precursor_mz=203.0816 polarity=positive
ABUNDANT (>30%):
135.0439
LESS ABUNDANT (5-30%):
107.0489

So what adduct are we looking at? [M+H]+. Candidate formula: C11H10N2O2. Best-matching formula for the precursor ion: C11H11N2O2+. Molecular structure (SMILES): Cc1nc2ccc(C(=O)O)cc2nc1C. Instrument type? Orbitrap ID-X. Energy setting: 30% (normalized).
